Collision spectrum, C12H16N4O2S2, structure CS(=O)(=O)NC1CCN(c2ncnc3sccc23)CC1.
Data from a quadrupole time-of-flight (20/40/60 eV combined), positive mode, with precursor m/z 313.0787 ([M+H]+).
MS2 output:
strong (>30%): 164.029 313.079
medium (5-30%): 136.010 151.029 178.044 188.029 190.044 205.055 206.075 218.075 233.086
weak (<5%): 124.010 135.002 163.033 166.024 175.032 176.028 191.051
Collision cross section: 167.3
